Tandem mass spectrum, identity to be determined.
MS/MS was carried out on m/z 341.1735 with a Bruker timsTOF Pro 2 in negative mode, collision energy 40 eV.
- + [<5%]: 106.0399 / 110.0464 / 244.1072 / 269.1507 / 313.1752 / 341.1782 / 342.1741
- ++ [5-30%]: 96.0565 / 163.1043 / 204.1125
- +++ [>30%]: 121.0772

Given [M-H]-, one obtains M = 341.1735 + 1.0073 = 342.1808 Da.
44 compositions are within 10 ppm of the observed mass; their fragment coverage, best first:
C17H22N6O2 +1.0 ppm, 94%
C15H21F3N6 +8.2 ppm, 94%
C12H22F4N6O +4.8 ppm, 92%
C14H26N6O2S -8.8 ppm, 92%
C12H23ClN10 +3.5 ppm, 89%
Tie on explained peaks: C17H22N6O2 vs C15H21F3N6. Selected C17H22N6O2 at +1.0 ppm, RDBE 10.
Fragment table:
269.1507 C14H17N6-, loss of C3H4O2
204.1125 C11H14N3O-, loss of C6H7N3O
121.0772 C7H9N2-, loss of C10H12N4O2
106.0399 C5H4N3-, loss of C12H17N3O2
96.0565 C4H6N3-, loss of C13H15N3O2
Substructure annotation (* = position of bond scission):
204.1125 *CCC(*)NC(=O)c1ccnc(N(C)C)c1
121.0772 *c1ccnc(N(C)C)c1
106.0399 *CN(*)c1ccnn1C
96.0565 *N(*)c1ccnn1C
Output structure CN(C)c1cc(C(=O)NC2CCCN(c3ccnn3C)C2=O)ccn1, formula C17H22N6O2.
